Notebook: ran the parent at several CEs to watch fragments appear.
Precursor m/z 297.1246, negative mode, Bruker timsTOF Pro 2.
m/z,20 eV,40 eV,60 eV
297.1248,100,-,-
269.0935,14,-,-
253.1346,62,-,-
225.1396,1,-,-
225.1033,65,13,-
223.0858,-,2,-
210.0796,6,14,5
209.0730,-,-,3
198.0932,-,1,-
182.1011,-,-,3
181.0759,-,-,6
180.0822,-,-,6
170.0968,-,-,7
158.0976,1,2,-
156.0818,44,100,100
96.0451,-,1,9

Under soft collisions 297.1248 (C17H17N2O3-) leads; under hard collisions 156.0818 (C11H10N-) leads.
1. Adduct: [M-H]-
2. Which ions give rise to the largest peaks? 269.0935 C15H13N2O3-; 253.1346 C16H17N2O-; 225.1033 C14H13N2O-; 210.0796 C13H10N2O-; 156.0818 C11H10N-
3. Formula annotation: C17H18N2O3
4. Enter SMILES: Cc1ccc2nc(C)c(C(=O)NC3(C(=O)O)CCC3)cc2c1
